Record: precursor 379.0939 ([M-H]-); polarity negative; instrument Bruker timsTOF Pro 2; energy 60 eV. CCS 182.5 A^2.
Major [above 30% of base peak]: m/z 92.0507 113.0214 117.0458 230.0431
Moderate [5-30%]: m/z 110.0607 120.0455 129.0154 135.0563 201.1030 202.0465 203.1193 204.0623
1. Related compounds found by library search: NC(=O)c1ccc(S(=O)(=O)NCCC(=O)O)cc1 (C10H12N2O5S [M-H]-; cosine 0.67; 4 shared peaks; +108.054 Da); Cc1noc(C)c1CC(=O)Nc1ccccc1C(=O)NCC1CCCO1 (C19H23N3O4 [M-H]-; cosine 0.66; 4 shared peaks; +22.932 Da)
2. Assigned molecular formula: C18H18F2N2O3S
3. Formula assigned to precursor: C18H17F2N2O3S-
4. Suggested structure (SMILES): c1(F)ccc(S(=O)(=O)Nc2ccccc2C(=O)N2CCCCC2)c(F)c1
